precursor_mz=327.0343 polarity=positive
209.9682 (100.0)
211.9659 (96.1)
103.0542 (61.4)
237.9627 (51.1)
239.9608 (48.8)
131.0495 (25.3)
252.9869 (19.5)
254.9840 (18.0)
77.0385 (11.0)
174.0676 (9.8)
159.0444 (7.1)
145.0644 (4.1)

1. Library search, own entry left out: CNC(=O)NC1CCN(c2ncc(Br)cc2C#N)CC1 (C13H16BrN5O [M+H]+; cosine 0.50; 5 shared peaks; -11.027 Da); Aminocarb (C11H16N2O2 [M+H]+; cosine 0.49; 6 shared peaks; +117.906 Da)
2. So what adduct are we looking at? [M+H]+
3. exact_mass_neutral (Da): 326.0266
4. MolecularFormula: C13H15BrN2O3
5. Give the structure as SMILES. COc1cc(Br)cc2c1OC1(C)CC2NC(=O)N1C
6. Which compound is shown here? 4-bromo-6-methoxy-9,10-dimethyl-8-oxa-10,12-diazatricyclo[7.3.1.0,2,7]trideca-2(7),3,5-trien-11-one
7. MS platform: Bruker timsTOF Pro 2
8. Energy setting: 60 eV
9. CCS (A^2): 166.2
